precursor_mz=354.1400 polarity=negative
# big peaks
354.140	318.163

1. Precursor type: [M+Cl]-
2. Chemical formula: C17H25N3OS
3. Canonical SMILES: COc1cccc(N2CCN(C(=S)NC3CCCC3)CC2)c1
4. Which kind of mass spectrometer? Orbitrap ID-X
5. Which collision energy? merged NCE 15/20/60
